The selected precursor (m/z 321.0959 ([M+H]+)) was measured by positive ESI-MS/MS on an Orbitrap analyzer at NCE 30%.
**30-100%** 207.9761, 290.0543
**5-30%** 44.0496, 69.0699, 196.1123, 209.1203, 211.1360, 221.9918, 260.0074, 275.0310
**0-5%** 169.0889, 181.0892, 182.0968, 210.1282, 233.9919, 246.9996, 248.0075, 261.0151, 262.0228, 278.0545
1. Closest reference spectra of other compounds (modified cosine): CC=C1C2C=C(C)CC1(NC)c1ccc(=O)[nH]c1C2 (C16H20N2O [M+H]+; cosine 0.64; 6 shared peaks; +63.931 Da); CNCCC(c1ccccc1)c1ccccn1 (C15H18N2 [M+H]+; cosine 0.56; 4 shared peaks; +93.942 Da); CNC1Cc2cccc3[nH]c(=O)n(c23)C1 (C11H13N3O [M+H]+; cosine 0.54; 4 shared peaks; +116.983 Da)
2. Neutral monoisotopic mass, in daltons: 320.0888
3. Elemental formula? C16H21BrN2
4. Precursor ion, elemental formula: C16H22BrN2+
5. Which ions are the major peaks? 290.0543 C15H17BrN+, 207.9761 C9H7BrN+, 196.1123 C14H14N+, 69.0699 C5H9+, 44.0496 C2H6N+
6. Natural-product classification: Alkaloids > Tryptophan alkaloids
7. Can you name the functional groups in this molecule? secondary amine, benzene ring, indole, aryl bromide
8. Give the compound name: desformylflustrabromine
9. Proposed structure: C=CC(C)(C)c1[nH]c2cc(Br)ccc2c1CCNC
10. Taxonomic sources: Flustra foliacea
